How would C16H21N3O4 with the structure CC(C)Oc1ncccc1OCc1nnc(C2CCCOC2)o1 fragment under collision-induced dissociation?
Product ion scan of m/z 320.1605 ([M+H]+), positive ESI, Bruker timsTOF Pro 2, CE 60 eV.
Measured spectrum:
strong (>30%): 168.090 110.048
medium (5-30%): 137.071 136.064 124.039 112.039 95.061 94.028 85.066 83.050 81.046 67.054
Collision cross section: 176.3
